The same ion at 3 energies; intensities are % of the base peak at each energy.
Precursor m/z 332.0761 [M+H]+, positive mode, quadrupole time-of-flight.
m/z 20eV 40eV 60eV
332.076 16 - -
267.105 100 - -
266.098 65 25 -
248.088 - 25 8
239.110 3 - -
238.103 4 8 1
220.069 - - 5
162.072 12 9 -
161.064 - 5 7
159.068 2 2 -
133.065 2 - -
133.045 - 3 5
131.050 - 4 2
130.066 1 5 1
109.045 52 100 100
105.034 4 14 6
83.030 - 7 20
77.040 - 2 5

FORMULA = C17H14FNO3S
SMILES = c1c(F)cccc1CS(=O)(=O)Cc1cc(-c2ccccc2)on1
NAME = 3-{[(3-fluorophenyl)methanesulfonyl]methyl}-5-phenyl-1,2-oxazole
